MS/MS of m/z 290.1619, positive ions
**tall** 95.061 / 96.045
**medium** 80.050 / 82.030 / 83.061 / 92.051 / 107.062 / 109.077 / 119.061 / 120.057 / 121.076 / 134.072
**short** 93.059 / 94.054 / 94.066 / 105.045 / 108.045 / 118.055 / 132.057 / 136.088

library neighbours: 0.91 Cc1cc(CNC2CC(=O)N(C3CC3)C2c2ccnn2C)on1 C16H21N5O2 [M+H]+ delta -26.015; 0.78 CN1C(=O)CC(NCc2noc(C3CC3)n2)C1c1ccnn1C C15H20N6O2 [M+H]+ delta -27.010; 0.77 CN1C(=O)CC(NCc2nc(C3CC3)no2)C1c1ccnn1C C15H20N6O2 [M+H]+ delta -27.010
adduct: [M+H]+
formula: C14H19N5O2
smiles: Cc1cc(CNC2CC(=O)N(C)C2c2ccnn2C)on1
instrument: Bruker timsTOF Pro 2
collision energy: 60 eV
